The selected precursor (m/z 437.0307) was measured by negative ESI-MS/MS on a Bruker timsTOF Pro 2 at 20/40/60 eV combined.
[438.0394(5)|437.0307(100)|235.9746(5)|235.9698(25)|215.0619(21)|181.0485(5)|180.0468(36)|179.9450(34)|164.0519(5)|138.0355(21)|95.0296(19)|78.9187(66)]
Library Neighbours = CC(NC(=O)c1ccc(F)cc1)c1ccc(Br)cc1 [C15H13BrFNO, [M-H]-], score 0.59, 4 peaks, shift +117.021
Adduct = [M-H]-
Formula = C19H17BrF2N2O3
Precursor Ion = C19H16BrF2N2O3-
Fragments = 235.9698 C10H7BrNO-, 180.0468 C9H7FNO2-, 179.9450 C7H3BrN-, 164.0519 C9H7FNO-, 95.0296 C6H4F-, 78.9187 Br-
Rdbe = 11
Name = N-[(5-bromo-2-fluorophenyl)methyl]-1-(4-fluorobenzoyl)-4-hydroxypyrrolidine-2-carboxamide
Smiles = O=C(NCc1cc(Br)ccc1F)C1CC(O)CN1C(=O)c1ccc(F)cc1
